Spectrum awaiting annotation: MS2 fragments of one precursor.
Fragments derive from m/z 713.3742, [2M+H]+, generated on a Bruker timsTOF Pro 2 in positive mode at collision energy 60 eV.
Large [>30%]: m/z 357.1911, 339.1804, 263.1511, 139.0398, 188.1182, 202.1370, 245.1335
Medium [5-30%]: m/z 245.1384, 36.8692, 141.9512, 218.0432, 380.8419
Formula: C19H24N4O3
Smiles: Cc1oc(C(=O)N2CC(c3nc(C4CC4)n[nH]3)C(C3CC3)C2)cc1CO
